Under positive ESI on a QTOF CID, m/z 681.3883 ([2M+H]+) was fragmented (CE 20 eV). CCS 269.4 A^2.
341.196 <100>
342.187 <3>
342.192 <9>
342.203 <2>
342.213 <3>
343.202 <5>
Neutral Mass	340.1899
Formula	C19H24N4O2
